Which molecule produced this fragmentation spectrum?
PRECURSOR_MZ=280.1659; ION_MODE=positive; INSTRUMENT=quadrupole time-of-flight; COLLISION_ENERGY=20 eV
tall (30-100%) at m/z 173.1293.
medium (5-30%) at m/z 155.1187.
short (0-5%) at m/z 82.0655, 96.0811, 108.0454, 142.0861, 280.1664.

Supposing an [M+H]+ ion, M works out to 280.1659 - 1.0073 = 279.1586 Da.
Within 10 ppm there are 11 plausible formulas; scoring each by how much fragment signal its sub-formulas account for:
C14H21N3O3 +1.2 ppm, 100%
C11H22FN3O4 -2.9 ppm, 100%
C9H22ClN7O +4.3 ppm, 24%
C8H22N7O2P +4.9 ppm, 99%
C12H20F3N3O +9.9 ppm, 23%
Parsimony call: C14H21N3O3 (+1.2 ppm, RDBE 6) beats C11H22FN3O4, which covers the fragments equally but needs more heteroatom kinds.
Key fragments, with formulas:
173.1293 C8H17N2O2+, loss of C6H5NO
155.1187 C8H15N2O+, loss of C6H7NO2
96.0811 C6H10N+, loss of C8H12N2O3
The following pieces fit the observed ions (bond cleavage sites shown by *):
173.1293 *N1CCCC(O)(CC(=O)NC)C1
155.1187 *N1CCCC(*)(CC(=O)NC)C1
The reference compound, CNC(=O)CC1(O)CCCN(C(=O)c2[nH]ccc2C)C1, has the formula C14H21N3O3.
